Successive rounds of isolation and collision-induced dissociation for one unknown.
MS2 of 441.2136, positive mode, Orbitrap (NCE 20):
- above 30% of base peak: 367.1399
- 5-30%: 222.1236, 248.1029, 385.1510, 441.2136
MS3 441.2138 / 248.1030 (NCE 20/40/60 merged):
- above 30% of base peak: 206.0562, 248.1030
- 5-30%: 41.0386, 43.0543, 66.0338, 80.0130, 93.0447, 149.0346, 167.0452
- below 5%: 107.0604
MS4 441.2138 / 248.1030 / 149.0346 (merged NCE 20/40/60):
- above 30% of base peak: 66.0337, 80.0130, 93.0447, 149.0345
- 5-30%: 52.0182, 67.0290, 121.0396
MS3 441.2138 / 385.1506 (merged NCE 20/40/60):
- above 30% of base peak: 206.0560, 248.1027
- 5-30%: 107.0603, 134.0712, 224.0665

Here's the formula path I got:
C23H29N4O5+, minus C11H15NO2 gives C12H14N3O3+
C23H29N4O5+, minus C4H8 gives C19H21N4O5+
Adduct	[M+H]+
Formula	C23H28N4O5
Smiles	CCCCOC(=O)c1ccc(NC(=O)c2cc3c(=O)n(C)c(=O)n(C)c3n2CCC)cc1
